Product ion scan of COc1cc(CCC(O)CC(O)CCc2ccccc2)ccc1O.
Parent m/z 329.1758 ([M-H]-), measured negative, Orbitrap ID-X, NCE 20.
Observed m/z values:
Abundant (>30%): 299.1634 [C19H23O3-] 329.1736 [C20H25O4-] | Less abundant (5-30%): 314.1499 [C19H22O4-] | Low abundance (<5%): 109.0294 [C6H5O2-] 179.0715 311.1629 [C20H23O3-]
